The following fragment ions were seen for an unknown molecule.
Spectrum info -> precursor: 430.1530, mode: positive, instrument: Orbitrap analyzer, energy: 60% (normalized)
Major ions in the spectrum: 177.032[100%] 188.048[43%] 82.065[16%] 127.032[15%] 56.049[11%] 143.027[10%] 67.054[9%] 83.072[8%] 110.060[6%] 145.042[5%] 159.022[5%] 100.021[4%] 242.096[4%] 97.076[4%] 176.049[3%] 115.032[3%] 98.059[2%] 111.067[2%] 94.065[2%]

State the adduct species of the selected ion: [M+H]+. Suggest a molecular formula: C20H23N5O4S. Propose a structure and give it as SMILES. CCn1cnc(S(=O)(=O)N2CCC(C(=O)Nc3cccc(-c4ccno4)c3)CC2)c1. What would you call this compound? 1-[(1-ETHYL-1H-IMIDAZOL-4-YL)SULFONYL]-N-[3-(1,2-OXAZOL-5-YL)PHENYL]PIPERIDINE-4-CARBOXAMIDE.
